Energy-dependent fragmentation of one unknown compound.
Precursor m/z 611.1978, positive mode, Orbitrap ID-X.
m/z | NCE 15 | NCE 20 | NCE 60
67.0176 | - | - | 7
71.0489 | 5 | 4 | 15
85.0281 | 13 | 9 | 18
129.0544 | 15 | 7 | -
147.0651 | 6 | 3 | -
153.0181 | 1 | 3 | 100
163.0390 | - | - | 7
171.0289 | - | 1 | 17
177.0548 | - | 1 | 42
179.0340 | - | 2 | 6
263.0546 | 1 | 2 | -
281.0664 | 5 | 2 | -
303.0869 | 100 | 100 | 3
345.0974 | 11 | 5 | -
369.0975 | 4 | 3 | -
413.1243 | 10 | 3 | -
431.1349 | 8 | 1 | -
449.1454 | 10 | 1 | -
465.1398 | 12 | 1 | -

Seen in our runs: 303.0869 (C16H15O6+) tops the low-energy scan, 153.0181 (C7H5O4+) tops the high-energy scan.
Adduct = [M+H]+
Formula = C28H34O15
Class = Phenylpropanoids and polyketides > Flavonoids > Flavonoid glycosides
Np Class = Shikimates and Phenylpropanoids > Flavonoids
Smiles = COc1ccc(C2CC(=O)c3c(O)cc(OC4OC(COC5OC(C)C(O)C(O)C5O)C(O)C(O)C4O)cc3O2)cc1O
Name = hesperidin
Main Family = Rutaceae
